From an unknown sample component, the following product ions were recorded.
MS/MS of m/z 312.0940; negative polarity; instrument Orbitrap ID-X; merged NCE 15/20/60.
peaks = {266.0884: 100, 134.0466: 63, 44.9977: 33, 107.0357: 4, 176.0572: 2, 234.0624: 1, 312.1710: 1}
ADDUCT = [M+HCOO]-
NEUTRAL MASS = 267.0968
FRAGMENTS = 266.0884 C10H12N5O4-; 134.0466 C5H4N5-
NEUTRAL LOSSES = CH2O2 (formic acid from the adduct) to 266.0884
DIAGNOSTIC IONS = 134.0466 = deprotonated adenine
FORMULA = C10H13N5O4
RDBE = 7
NP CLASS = Carbohydrates / Nucleosides / Purine nucleos(t)ides
SMILES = Nc1ncnc2c1ncn2C1OC(CO)C(O)C1O
